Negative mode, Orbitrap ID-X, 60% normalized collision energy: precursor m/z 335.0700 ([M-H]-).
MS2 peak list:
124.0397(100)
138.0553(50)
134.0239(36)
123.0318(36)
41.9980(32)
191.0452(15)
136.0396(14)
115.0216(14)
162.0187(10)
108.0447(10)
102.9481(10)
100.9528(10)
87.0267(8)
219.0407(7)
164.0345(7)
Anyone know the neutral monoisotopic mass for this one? 336.0780
Formula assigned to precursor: C15H15N2O5S-
Assign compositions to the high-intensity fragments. 138.0553 C7H8NO2-; 134.0239 C7H4NO2-; 124.0397 C6H6NO2-
Looking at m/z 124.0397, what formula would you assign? C6H6NO2-
Hallmark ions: 41.9980 = cyanate
Molecular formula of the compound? C15H16N2O5S
Double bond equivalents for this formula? 9
Which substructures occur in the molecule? amide; imide; thioether; benzene ring
Compound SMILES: CC1SC(C)C(=O)N(CC(=O)Nc2ccc3c(c2)OCO3)C1=O
